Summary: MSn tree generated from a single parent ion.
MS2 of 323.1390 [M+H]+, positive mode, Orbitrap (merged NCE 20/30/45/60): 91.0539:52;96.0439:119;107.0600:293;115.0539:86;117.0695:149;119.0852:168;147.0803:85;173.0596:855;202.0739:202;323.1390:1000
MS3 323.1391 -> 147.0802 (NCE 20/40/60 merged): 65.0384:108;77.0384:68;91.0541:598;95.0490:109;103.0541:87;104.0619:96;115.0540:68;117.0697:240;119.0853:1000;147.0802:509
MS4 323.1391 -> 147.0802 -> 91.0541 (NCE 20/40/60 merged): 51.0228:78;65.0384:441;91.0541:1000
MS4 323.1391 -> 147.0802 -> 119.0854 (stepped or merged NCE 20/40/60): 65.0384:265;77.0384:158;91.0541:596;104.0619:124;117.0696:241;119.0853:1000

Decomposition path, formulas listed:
C19H19N2O3+ -(C9H8N2O2)-> C10H11O+ -(C3H4O)-> C7H7+
C19H19N2O3+ -(C9H8N2O2)-> C10H11O+ -(CO)-> C9H11+
{"formula": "C19H18N2O3", "smiles": "CC(=O)Nc1ccc(NC(=O)c2oc3ccc(C)cc3c2C)cc1"}
